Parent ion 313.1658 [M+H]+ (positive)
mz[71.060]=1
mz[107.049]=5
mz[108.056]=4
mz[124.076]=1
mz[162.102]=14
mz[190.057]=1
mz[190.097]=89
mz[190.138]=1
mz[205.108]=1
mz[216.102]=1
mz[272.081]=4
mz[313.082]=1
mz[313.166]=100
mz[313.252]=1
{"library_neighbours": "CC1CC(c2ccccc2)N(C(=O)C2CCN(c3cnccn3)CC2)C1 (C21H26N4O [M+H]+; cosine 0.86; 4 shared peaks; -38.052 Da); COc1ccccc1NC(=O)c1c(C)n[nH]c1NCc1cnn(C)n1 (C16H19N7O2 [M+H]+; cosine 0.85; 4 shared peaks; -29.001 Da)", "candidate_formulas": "C17H20N4O2 (-0.3 ppm), C8H22FN8O2P (-0.7 ppm), C9H24N6O4S (+1.8 ppm), C16H24O6 (+4.0 ppm), C14H26F2O3S (+4.6 ppm); 17 CHNOPSFCl formulas within 5 ppm", "formula": "C17H20N4O2", "fragments": "190.097 C10H12N3O+; 162.102 C9H12N3+; 108.056 C5H6N3+; 107.049 C7H7O+", "smiles": "O=C(NCc1cccc(O)c1)C1CCN(c2cnccn2)CC1", "instrument": "Orbitrap ID-X", "collision_energy": "NCE 20"}
